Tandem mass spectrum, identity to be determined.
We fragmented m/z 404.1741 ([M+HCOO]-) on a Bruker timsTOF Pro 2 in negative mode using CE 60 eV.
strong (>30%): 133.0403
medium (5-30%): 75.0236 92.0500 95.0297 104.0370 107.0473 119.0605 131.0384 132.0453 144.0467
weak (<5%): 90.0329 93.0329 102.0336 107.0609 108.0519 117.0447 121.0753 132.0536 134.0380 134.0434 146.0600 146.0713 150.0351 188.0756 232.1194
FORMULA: C18H22FN5O2
GROUPS: amide, tertiary amine, benzene ring, pyrrolidine, pyrazole, aryl fluoride
NAME: (3R,4S)-1-({[(2-fluorophenyl)methyl]carbamoyl}methyl)-4-(1-methyl-1H-pyrazol-4-yl)pyrrolidine-3-carboxamide
SMILES: Cn1cc(C2CN(CC(=O)NCc3ccccc3F)CC2C(N)=O)cn1
